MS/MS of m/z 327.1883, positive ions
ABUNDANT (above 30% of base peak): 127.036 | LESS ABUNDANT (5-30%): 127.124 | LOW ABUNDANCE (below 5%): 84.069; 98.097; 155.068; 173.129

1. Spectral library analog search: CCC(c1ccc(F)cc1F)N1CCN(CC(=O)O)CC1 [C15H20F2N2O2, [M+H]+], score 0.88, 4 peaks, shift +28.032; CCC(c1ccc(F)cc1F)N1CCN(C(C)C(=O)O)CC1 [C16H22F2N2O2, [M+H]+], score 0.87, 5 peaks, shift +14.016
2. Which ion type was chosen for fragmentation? [M+H]+
3. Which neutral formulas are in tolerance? C18H28FO2P (-0.2 ppm), C17H24F2N2O2 (+1.3 ppm), C12H22N8O3 (-1.4 ppm), C10H21F3N8O (+6.1 ppm), C10H27N6O4P (-6.5 ppm); 30 CHNOPSFCl formulas within 10 ppm
4. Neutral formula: C17H24F2N2O2
5. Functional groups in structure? carboxylic acid, tertiary amine, benzene ring, piperazine, aryl fluoride
6. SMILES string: CCC(C(=O)O)N1CCN(C(CC)c2ccc(F)cc2F)CC1
7. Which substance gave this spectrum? 2-{4-[1-(2,4-difluorophenyl)propyl]piperazin-1-yl}butanoic acid
8. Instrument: Bruker timsTOF Pro 2
9. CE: 40 eV
10. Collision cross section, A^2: 175.0
